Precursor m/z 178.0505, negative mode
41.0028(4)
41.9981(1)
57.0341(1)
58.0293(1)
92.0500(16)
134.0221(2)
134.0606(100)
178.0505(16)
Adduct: [M-H]-
Formula: C9H9NO3
Fragments: 134.0606 C8H8NO-, 92.0500 C6H6N-, 41.0028 C2HO-
Neutral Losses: CO2 (carbon dioxide) to 134.0606
Smiles: c1cc(C(=O)O)ccc1NC(C)=O
Name: 4-Acetamidobenzoic acid
Reported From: Baeospora myosura
Instrument: Orbitrap ID-X
Collision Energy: merged NCE 20/30/60
